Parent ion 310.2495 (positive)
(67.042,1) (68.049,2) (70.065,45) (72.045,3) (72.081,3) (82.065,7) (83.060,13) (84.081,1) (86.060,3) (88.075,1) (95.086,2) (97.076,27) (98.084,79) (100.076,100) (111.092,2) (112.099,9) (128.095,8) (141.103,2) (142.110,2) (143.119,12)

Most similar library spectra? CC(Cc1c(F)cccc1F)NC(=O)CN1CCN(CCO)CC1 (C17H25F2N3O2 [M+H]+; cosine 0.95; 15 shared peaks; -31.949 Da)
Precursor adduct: [M+H]+
Q: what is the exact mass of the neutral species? 309.2416
Determine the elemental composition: C17H31N3O2
The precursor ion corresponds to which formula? C17H32N3O2+
Annotated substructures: amide, alcohol, tertiary amine, piperazine
Report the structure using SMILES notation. CCCN(C(=O)CN1CCN(CCO)CC1)C1=CCCCC1
Instrument: Bruker timsTOF Pro 2
Which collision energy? 60 eV
CCS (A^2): 181.4
